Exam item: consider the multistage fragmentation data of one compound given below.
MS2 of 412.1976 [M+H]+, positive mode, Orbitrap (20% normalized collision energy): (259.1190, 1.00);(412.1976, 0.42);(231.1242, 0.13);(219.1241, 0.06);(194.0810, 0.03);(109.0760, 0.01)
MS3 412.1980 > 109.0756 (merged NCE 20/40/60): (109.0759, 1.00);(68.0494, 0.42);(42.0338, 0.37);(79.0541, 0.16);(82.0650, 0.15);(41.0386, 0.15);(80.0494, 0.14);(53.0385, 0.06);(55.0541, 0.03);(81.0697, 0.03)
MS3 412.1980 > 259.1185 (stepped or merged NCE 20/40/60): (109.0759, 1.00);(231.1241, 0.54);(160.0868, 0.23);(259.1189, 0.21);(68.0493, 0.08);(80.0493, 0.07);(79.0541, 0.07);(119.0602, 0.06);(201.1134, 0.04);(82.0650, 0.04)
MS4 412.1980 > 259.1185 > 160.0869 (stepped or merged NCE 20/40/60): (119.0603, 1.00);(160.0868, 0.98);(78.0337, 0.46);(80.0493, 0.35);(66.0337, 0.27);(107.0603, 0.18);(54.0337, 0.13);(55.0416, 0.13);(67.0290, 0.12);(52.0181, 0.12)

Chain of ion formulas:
C21H26N5O4+ -(C15H17N3O4)-> C6H9N2+
C21H26N5O4+ -(C8H11NO2)-> C13H15N4O2+
- Molecular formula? C21H25N5O4
- Which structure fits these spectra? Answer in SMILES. COc1ccc(NC(=O)Cn2c(-n3nc(C)cc3C)nc(C)c(C)c2=O)c(OC)c1
